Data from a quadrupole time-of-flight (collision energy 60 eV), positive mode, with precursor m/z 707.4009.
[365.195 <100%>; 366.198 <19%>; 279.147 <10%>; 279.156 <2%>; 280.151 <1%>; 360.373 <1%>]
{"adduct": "[2M+Na]+", "formula": "C19H26N4O2", "fragments": "365.195 C19H26N4NaO2+", "rdbe": "9", "smiles": "COCc1n[nH]c(C2CCCCN2C(=O)Cc2cc(C)ccc2C)n1"}
